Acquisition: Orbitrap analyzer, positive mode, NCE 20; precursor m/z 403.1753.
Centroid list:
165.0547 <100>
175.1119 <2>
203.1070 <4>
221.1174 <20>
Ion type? [M+H]+
Q: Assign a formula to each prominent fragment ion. 221.1174 C13H17O3+; 203.1070 C13H15O2+; 165.0547 C9H9O3+
Which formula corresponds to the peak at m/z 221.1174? C13H17O3+
Elemental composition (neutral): C22H26O7
What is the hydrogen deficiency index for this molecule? 10
Assign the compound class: Organoheterocyclic compounds > Azaphilones
Translate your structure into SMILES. CCCC1=CC2=C(CO1)C(=O)C(C)(O)C(OC(=O)c1c(C)cc(OC)cc1O)C2
